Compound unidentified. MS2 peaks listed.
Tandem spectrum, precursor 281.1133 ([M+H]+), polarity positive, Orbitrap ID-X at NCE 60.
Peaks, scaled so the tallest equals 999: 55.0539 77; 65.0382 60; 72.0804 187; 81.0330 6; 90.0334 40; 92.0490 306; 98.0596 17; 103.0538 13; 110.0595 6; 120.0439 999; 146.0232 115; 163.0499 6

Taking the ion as [M+H]+, the neutral mass is 281.1133 - 1.0073 = 280.1060 Da.
Mass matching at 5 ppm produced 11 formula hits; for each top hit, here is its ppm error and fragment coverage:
C9H12F4N6 +0.2 ppm, 37%
C13H16N2O5 +0.4 ppm, 100%
C14H12N6O -4.4 ppm, 93%
Since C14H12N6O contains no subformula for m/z 163.0499, and C13H16N2O5 yields C8H7N2O2+, the latter is preferred.
Best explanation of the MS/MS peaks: C13H16N2O5 (+0.4 ppm, RDBE 7).
Sub-formulas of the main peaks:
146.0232 C8H4NO2+, loss of C5H13NO3
120.0439 C7H6NO+, loss of C6H11NO4
92.0490 C6H6N+, loss of C7H11NO5
72.0804 C4H10N+, loss of C9H7NO5; valine immonium
55.0539 C4H7+, loss of C9H10N2O5
The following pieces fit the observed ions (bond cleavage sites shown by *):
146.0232 *C(=O)Nc1ccccc1C(*)=O
92.0490 *Nc1ccccc1*
72.0804 *NC(*)C(C)C
55.0539 *C(*)C(C)C
Assigned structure CC(C)C(NC(=O)Nc1ccccc1C(=O)O)C(=O)O; molecular formula C13H16N2O5.
What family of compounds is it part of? Amino acids, peptides, and analogues
